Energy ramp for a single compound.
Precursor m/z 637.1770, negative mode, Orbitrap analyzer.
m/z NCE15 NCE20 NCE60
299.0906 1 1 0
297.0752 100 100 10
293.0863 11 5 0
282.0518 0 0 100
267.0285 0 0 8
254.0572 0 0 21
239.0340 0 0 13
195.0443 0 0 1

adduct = [M+HCOO]-
fragments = 282.0518 C16H10O5-, 254.0572 C15H10O4-
formula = C28H32O14
np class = Shikimates and Phenylpropanoids / Isoflavonoids / Isoflavones
smiles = COc1ccc(-c2coc3cc(OC4OC(COC5OCC(O)(CO)C5O)C(O)C(O)C4O)c(OC)cc3c2=O)cc1
main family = Rutaceae
